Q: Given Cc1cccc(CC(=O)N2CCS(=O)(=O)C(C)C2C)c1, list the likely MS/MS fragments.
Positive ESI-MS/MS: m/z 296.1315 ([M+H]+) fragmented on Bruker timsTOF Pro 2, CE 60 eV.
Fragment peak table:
m/e, height, assignment
77.039, 33, C6H5+
79.054, 27, C6H7+
103.055, 21, C8H7+
105.070, 100, C8H9+
CCS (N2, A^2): 165.0
